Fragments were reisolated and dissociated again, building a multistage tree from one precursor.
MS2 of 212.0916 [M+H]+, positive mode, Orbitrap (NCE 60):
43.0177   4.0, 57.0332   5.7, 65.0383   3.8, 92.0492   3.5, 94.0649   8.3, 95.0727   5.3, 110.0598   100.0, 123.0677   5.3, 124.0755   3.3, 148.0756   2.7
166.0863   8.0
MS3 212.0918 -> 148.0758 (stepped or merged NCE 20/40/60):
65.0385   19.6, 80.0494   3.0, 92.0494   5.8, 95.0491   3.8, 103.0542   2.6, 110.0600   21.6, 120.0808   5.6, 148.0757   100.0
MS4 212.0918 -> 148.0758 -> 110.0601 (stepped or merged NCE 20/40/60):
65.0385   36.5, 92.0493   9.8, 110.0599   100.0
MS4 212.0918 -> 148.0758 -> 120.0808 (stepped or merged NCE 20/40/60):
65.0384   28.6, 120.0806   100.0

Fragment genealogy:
C10H14NO4+ -(CH4O3)-> C9H10NO+ -(C3H2)-> C6H8NO+
C10H14NO4+ -(CH4O3)-> C9H10NO+ -(CO)-> C8H10N+
What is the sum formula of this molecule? C10H13NO4
Any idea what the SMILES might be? Cc1ccn(CC(C)(O)C(=O)O)c(=O)c1
